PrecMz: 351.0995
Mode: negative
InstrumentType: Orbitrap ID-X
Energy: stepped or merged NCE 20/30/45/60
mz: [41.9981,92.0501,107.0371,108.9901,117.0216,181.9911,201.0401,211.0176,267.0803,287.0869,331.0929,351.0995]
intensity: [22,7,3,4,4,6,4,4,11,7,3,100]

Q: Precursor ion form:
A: [M-H]-
Q: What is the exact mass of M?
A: 352.1068
Q: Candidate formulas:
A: C14H19F3N2O3S (-0.2 ppm), C11H17F5N2O5 (+2.9 ppm), C9H14F6N6O2 (-4.2 ppm); 50 CHNOPSFCl formulas within 5 ppm
Q: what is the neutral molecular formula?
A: C14H19F3N2O3S
Q: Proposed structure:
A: CCCCN(C)S(=O)(=O)c1ccc(NC(=O)CC(F)(F)F)cc1
